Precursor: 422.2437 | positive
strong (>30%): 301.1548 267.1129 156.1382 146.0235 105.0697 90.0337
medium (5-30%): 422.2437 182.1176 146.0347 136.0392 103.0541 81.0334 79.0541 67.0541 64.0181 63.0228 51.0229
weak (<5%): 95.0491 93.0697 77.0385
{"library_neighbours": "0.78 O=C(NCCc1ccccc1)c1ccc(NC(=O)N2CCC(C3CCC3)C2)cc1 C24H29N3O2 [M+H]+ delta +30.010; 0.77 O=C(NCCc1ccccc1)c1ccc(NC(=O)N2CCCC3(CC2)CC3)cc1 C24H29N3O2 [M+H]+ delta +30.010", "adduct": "[M+H]+", "neutral_mass": "421.2365", "formula": "C25H31N3O3", "fragments": "301.1548 C17H21N2O3+, 267.1129 C16H15N2O2+, 156.1382 C9H18NO+, 146.0235 C8H4NO2+, 105.0697 C8H9+, 90.0337 C6H4N+, 64.0181 C4H2N+, 63.0228 C5H3+", "smiles": "O=C(NCCc1ccccc1)c1ccc(NC(=O)N2CCC(C3CCOCC3)C2)cc1", "instrument": "Orbitrap ID-X, MSn scans merged into one pseudo-MS2", "collision_energy": "NCE 20/30/40/60 merged"}
